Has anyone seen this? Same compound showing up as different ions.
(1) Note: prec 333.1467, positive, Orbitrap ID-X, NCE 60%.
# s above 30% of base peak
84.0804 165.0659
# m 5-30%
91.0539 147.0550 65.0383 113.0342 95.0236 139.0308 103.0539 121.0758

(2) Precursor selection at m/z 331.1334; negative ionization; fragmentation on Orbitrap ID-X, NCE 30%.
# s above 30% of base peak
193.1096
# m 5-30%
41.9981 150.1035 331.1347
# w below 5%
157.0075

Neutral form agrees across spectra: 332.1394 from 333.1467 as [M+H]+; 332.1407 from 331.1334 as [M-H]-.
- Which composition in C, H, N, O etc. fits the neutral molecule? C17H21ClN4O
- Major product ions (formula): from the [M+H]+ precursor, 147.0550 C8H7N2O+; 95.0236 C4H3N2O+; 91.0539 C7H7+; 84.0804 C5H10N+; 65.0383 C5H5+
- Proposed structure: C1(c2cc(C(=O)NCCc3ccc(Cl)cc3)n[nH]2)CCCN1C
